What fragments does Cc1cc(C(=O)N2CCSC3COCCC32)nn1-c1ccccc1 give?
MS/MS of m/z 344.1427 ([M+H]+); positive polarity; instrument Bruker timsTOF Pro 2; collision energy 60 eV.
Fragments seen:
185.071:100 [C11H9N2O+]
184.064:11 [C11H8N2O+]
159.092:10 [C10H11N2+]
157.076:27 [C10H9N2+]
144.045:22
142.053:27 [C9H6N2+]
130.065:32
116.050:63
89.039:51
85.011:17 [C4H5S+]
83.049:18 [C5H7O+]
77.039:13 [C6H5+]
